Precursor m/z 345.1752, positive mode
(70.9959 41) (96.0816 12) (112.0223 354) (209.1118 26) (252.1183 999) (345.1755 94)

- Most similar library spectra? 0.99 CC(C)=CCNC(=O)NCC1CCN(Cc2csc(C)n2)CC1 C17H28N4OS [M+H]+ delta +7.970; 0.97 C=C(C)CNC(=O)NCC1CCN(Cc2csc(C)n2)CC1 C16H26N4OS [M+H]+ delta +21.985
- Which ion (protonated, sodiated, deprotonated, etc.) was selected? [M+H]+
- Which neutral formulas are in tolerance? C18H24N4OS (+2.4 ppm), C12H26F2N4O3S (-4.2 ppm), C10H28N6O3S2 (+4.3 ppm), C14H24N4O6 (-4.8 ppm), C13H24F4N4S (+6.2 ppm); 49 CHNOPSFCl formulas within 10 ppm
- Neutral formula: C18H24N4OS
- Give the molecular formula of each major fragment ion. 252.1183 C12H18N3OS+, 112.0223 C5H6NS+
- how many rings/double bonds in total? 9
- SMILES: Cc1nc(CN2CCC(CNC(=O)Nc3ccccc3)CC2)cs1
- Identity: 3-({1-[(2-methyl-1,3-thiazol-4-yl)methyl]piperidin-4-yl}methyl)-1-phenylurea
- MS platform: Bruker timsTOF Pro 2
- Which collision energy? stepped 20/40/60 eV
- Collision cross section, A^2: 185.2
